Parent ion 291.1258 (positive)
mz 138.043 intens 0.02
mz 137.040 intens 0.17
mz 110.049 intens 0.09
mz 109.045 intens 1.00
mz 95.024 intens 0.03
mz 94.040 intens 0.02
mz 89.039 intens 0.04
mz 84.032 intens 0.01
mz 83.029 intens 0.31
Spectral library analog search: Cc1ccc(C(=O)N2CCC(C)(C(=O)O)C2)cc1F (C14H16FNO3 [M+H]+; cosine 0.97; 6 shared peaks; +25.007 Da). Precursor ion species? [M+H]+. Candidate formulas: C9H18F4N4S (-1.1 ppm), C14H15FN4O2 (+2.1 ppm), C6H20ClFN8S (-6.5 ppm), C15H24Cl2O (-6.5 ppm), C11H19FN4O2S (-9.5 ppm); 30 CHNOPSFCl formulas within 10 ppm. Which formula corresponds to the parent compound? C14H15FN4O2. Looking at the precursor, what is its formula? C14H16FN4O2+. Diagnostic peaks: 109.045 = fluorobenzyl. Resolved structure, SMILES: Cc1cc(F)ccc1C(=O)NCCNC(=O)c1ccn[nH]1. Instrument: Bruker timsTOF Pro 2. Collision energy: 60 eV. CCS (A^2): 166.7.
